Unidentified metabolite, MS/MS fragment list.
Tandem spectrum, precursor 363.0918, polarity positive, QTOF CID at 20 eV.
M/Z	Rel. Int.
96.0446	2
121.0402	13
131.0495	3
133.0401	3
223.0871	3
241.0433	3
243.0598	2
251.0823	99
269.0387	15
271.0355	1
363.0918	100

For [M+H]+ the neutral molecule weighs 363.0918 - 1.0073 = 362.0845.
Formula: C19H14N4O2S, +2.1 ppm, RDBE 15 (one of 134 candidates at 10 ppm).
The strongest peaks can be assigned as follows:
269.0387 C14H9N2O2S+, loss of C5H6N2
251.0823 C15H11N2O2+, loss of C4H4N2S
131.0495 C9H7O+, loss of C10H8N4OS
121.0402 C6H5N2O+, loss of C13H10N2OS
Substructures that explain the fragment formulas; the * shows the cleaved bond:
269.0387 *C(=O)c1oc2ccccc2c1CSc1ncccn1
251.0823 *Cc1c(C(=O)Nc2ccncc2)oc2ccccc12
131.0495 *Cc1c(*)oc2ccccc12
121.0402 *C(=O)Nc1ccncc1
Answer: C19H14N4O2S, O=C(Nc1ccncc1)c1oc2ccccc2c1CSc1ncccn1
